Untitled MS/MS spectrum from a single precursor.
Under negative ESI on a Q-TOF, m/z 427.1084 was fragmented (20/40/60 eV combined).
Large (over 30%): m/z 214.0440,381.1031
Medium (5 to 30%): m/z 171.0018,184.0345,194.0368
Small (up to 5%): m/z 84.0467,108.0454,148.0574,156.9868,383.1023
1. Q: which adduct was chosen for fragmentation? [M+HCOO]-
2. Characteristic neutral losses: CH2O2 (formic acid from the adduct) to 381.1031
3. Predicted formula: C18H20ClFN2O4
4. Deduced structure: COCC(NC(=O)N1CCOC(c2ccc(F)c(Cl)c2)C1)c1ccco1
